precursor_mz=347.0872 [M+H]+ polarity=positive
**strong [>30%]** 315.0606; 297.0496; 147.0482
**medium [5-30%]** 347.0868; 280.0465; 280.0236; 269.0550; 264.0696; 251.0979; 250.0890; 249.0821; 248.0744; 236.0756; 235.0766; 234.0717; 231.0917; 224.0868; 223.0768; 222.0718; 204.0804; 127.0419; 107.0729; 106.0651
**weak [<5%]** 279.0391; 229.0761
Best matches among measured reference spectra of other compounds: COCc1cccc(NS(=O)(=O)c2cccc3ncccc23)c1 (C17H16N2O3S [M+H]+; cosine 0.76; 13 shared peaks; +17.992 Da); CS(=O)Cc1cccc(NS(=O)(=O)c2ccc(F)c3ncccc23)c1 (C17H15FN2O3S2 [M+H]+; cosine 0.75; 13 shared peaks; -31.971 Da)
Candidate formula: C17H15FN2O3S
Can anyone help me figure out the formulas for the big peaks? 315.0606 C16H12FN2O2S+, 297.0496 C16H10FN2OS+, 269.0550 C15H10FN2S+, 107.0729 C7H9N+, 106.0651 C7H8N+
Annotation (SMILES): COCc1cccc(NS(=O)(=O)c2ccc(F)c3ncccc23)c1
Which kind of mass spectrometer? Bruker timsTOF Pro 2
Collision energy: stepped 20/40/60 eV
CCS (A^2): 168.9
